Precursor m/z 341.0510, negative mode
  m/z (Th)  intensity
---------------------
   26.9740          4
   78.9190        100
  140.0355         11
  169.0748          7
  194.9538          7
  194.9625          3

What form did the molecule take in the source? [M-H]-. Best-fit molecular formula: C14H19BrN2O3. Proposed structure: CCC(CC)C(NC(=O)c1ccncc1Br)C(=O)OC. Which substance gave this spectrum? methyl 2-[(3-bromopyridin-4-yl)formamido]-3-ethylpentanoate. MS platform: Bruker timsTOF Pro 2. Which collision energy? 40 eV. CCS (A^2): 170.3.
